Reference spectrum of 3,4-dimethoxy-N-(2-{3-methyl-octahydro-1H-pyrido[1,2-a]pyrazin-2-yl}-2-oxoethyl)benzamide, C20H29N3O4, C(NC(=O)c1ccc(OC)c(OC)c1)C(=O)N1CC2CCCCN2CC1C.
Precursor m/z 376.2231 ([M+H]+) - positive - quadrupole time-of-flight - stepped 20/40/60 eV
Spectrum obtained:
   m/z (Th) rel. int. %
     77.039         4.0
     94.042         3.0
     98.097         2.5
    109.065         2.4
    122.036         4.3
    137.061        10.9
    138.128         2.8
    153.140         7.0
    155.155        80.1
    165.055       100.0
    222.077        15.9
    376.224        39.1
